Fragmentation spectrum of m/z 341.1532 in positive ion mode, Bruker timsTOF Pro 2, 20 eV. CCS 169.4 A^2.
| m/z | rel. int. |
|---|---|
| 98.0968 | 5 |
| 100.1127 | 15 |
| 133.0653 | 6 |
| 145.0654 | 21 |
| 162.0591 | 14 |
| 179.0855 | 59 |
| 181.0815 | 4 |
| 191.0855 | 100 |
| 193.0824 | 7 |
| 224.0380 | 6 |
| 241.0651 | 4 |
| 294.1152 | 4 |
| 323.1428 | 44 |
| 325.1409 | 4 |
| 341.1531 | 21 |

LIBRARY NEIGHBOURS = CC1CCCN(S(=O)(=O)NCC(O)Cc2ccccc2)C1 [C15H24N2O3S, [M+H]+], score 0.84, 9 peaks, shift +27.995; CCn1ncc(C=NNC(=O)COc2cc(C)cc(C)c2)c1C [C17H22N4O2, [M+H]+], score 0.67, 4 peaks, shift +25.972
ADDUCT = [M+H]+
FORMULA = C16H24N2O4S
FRAGMENTS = 323.1428 C16H23N2O3S+, 241.0651 C10H13N2O3S+, 224.0380 C10H10NO3S+, 162.0591 C6H12NO2S+, 145.0654 C10H9O+, 133.0653 C9H9O+, 100.1127 C6H14N+, 98.0968 C6H12N+
SMILES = CC1CCCCN1S(=O)(=O)NCC(Cc1ccccc1)C(=O)O
NAME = 2-benzyl-3-{[(2-methylpiperidin-1-yl)sulfonyl]amino}propanoic acid
